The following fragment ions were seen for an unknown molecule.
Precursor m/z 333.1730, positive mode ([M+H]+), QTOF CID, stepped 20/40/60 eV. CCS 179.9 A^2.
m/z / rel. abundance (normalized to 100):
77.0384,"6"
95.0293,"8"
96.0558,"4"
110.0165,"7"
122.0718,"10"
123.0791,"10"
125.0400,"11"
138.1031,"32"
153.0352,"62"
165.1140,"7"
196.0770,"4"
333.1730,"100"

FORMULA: C17H21FN4O2
SMILES: c1(OC)cccc(C(=O)N2CCn3c(C(C)C)nnc3C2C)c1F
NAME: 7-(2-fluoro-3-methoxybenzoyl)-8-methyl-3-(propan-2-yl)-5H,6H,7H,8H-[1,2,4]triazolo[4,3-a]pyrazine
